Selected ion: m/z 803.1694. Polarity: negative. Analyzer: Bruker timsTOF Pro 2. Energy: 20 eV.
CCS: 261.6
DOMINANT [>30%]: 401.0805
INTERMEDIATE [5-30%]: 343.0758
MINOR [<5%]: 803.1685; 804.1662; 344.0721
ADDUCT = [2M-H]-
FORMULA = C19H18N2O6S
FRAGMENTS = 343.0758 C17H15N2O4S-
SMILES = Cc1cc(S(=O)(=O)Nc2ccc3oc(C4CC4)nc3c2)ccc1OCC(=O)O
NAME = 2-{4-[(2-cyclopropyl-1,3-benzoxazol-5-yl)sulfamoyl]-2-methylphenoxy}acetic acid
